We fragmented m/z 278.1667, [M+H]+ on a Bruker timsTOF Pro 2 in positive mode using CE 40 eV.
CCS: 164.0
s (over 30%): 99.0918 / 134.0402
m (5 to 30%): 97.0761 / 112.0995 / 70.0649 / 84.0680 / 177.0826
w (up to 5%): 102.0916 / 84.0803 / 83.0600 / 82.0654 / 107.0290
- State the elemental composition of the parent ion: C15H21FN3O+
- Molecular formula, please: C15H20FN3O
- In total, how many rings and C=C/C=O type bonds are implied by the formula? 7
- Substructure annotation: methoxy, tertiary amine, nitrile, benzene ring, piperazine, aryl fluoride
- Which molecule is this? 5-fluoro-2-{[4-(2-methoxyethyl)piperazin-1-yl]methyl}benzonitrile
- SMILES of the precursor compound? COCCN1CCN(Cc2ccc(F)cc2C#N)CC1
